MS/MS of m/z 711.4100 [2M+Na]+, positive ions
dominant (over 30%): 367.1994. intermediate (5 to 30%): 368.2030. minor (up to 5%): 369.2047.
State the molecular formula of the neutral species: C20H28N2O3. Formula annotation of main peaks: 367.1994 C20H28N2NaO3+. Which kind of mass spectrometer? Bruker timsTOF Pro 2. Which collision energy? 60 eV. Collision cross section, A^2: 270.9.
